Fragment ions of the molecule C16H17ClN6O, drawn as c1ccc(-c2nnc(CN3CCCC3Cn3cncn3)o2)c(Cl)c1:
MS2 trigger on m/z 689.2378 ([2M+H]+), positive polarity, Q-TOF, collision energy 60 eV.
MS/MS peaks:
(96.0808,301) C6H10N+
(139.0873,375)
(165.1142,999) C8H13N4+
(166.1130,21)
(276.0891,284) C14H15ClN3O+
Ion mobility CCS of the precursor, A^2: 239.4
